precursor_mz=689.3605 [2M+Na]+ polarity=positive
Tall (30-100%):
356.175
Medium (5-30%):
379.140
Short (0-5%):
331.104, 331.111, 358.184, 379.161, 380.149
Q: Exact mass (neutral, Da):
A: 333.1853
Q: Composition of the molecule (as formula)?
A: C18H24FN3O2
Q: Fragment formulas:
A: 356.175 C18H24FN3NaO2+
Q: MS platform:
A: Bruker timsTOF Pro 2
Q: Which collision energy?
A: 20 eV
Q: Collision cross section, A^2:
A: 255.6
